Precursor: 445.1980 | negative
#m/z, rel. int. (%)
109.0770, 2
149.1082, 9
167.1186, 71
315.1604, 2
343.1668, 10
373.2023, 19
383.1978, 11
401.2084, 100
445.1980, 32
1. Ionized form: [M-H]-
2. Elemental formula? C24H26N6O3
3. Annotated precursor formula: C24H25N6O3-
4. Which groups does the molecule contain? carboxylic acid; alcohol; benzene ring; imidazole
5. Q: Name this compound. Olmesartan
6. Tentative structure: CCCc1nc(C(C)(C)O)c(C(=O)O)n1Cc1ccc(-c2ccccc2-c2nn[nH]n2)cc1
7. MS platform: Orbitrap ID-X
8. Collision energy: NCE 20
